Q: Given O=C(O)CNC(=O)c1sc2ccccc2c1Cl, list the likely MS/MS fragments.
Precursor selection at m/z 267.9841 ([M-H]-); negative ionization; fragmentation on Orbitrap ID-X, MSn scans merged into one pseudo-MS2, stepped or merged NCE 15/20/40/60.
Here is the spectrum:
41.9983 35 CNO-
56.0139 7 C2H2NO-
100.0036 100 C3H2NO3-
166.9723 41 C8H4ClS-
188.0169 4 C10H6NOS-
267.9833 35 C11H7ClNO3S-
